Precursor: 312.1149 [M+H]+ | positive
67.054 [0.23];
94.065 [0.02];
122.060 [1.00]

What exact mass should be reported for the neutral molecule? 311.1070. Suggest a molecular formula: C17H14FN3O2. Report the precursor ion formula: C17H15FN3O2+. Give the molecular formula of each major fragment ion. 122.060 C7H8NO+. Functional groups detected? benzene ring; aryl fluoride. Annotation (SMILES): n1c(-c2ccccc2F)ccc(=O)n1Cc1ncc(C2CC2)o1. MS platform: Orbitrap ID-X. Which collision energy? NCE 30%.
